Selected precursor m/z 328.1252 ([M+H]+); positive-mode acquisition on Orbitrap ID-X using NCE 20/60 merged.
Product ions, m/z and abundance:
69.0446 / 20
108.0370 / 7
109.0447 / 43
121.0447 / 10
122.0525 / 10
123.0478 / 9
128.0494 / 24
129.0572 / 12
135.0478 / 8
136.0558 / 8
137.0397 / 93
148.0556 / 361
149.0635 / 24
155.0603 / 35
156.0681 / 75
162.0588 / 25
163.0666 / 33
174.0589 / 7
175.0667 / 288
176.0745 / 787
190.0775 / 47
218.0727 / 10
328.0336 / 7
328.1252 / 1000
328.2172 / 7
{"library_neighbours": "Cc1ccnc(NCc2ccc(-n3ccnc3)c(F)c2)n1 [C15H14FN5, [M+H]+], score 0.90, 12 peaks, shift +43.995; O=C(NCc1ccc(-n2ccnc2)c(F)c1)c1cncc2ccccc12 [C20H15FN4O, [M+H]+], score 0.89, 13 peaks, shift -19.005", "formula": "C18H15F2N3O", "fragments": "176.0745 C10H9FN2+, 175.0667 C10H8FN2+, 156.0681 C10H8N2+, 148.0556 C9H7FN+, 137.0397 C8H6FO+", "smiles": "Cc1ccc(F)cc1C(=O)NCc1ccc(-n2ccnc2)c(F)c1"}
